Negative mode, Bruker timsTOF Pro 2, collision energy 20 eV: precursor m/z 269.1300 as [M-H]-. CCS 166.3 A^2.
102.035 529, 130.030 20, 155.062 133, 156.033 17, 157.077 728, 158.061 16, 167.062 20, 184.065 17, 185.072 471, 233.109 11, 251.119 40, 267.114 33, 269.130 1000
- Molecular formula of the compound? C16H18N2O2
- What's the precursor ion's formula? C16H17N2O2-
- Annotated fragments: 251.119 C16H15N2O-; 185.072 C11H9N2O-; 157.077 C10H9N2-; 155.062 C10H7N2-; 102.035 C7H4N-
- So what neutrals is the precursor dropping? H2O (water) to 251.119
- Proposed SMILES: N#Cc1cccc(C2(NC(=O)C(O)C3CCC3)CC2)c1
